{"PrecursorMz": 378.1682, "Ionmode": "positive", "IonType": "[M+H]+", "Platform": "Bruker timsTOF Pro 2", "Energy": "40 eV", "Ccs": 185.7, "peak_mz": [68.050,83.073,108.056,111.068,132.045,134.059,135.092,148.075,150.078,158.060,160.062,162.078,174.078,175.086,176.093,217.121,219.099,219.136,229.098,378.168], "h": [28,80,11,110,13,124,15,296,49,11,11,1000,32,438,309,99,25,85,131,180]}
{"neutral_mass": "377.1600", "candidate_formulas": "C19H19N7O2 (+2.4 ppm), C11H29ClFN7S2 (+2.9 ppm), C21H25F2NOS (-4.2 ppm); 86 CHNOPSFCl formulas within 10 ppm", "formula": "C19H19N7O2", "rdbe": "14", "smiles": "Cc1cc(N2CCN(C(=O)COc3ccccc3C#N)CC2)n2ncnc2n1"}
